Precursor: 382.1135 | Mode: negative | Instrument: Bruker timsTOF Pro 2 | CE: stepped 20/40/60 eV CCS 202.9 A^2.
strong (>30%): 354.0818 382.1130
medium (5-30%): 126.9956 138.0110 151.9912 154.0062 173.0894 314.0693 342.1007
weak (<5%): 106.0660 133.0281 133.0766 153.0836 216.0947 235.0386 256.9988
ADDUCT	[M-H]-
FORMULA	C18H20ClF2N3O2
FRAGMENTS	354.0818 C16H15ClF2N3O2-, 314.0693 C16H13ClN3O2-, 154.0062 C7H5ClNO-
RDBE	9
SMILES	CC(C)Cn1ncc(C(=O)NC2CCOc3c(Cl)cccc32)c1C(F)F
